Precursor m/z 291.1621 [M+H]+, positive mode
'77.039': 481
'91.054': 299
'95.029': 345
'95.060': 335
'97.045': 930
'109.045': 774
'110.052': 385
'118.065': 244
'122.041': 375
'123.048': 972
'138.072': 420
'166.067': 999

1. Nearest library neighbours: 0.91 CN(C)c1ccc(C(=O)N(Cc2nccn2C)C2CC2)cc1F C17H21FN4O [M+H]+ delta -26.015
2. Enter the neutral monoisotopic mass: 290.1543
3. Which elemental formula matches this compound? C15H19FN4O
4. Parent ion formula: C15H20FN4O+
5. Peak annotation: 166.067 C9H9FNO+; 138.072 C8H9FN+; 123.048 C7H6FN+; 122.041 C7H5FN+; 109.045 C7H6F+; 97.045 C6H6F+; 95.029 C6H4F+; 77.039 C6H5+
6. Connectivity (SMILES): n1ccn(C)c1CN(C)C(=O)c1ccc(N(C)C)cc1F
7. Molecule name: 4-(dimethylamino)-2-fluoro-N-methyl-N-[(1-methyl-1H-imidazol-2-yl)methyl]benzamide
8. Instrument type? Bruker timsTOF Pro 2
9. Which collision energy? 60 eV
10. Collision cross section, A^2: 168.4
